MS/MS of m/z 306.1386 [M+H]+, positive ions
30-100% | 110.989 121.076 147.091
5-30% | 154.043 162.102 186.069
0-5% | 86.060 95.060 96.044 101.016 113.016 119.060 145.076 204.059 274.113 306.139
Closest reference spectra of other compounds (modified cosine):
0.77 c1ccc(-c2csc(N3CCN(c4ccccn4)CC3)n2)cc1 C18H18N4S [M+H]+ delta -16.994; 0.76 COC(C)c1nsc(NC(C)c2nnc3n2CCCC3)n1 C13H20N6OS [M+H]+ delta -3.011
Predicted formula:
C14H19N5OS
Assigned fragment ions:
186.069 C7H12N3OS+; 162.102 C9H12N3+; 154.043 C6H8N3S+; 147.091 C9H11N2+; 121.076 C7H9N2+; 119.060 C7H7N2+; 113.016 C4H5N2S+; 101.016 C3H5N2S+
Structure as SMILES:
COCCc1nsc(N2CCN(c3ccccn3)CC2)n1
Instrument:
Orbitrap ID-X
CE:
45% (normalized)
